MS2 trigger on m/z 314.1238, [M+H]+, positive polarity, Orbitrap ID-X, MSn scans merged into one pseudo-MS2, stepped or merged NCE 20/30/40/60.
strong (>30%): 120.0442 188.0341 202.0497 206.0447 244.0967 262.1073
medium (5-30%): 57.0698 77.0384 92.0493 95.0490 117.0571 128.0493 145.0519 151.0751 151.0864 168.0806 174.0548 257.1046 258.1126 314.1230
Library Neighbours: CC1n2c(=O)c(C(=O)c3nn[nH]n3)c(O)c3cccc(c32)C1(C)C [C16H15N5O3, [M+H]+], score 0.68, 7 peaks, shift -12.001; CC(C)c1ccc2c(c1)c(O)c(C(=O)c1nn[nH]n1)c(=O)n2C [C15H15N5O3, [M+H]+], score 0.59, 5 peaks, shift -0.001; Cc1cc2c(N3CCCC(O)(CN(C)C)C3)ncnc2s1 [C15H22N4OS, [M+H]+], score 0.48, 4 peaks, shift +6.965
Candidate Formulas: C9H16N9O2P (+0.2 ppm), C15H23NO2S2 (-1.6 ppm), C12H21F2NO4S (+1.9 ppm), C11H20FNO8 (-2.5 ppm), C15H15N5O3 (-3.1 ppm); 18 CHNOPSFCl formulas within 5 ppm
Formula: C15H15N5O3
Precursor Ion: C15H16N5O3+
Diagnostic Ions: 77.0384 = phenyl, 57.0698 = butyl cation
Rdbe: 11
Smiles: CCCCn1c(=O)c(C(=O)c2nn[nH]n2)c(O)c2ccccc21
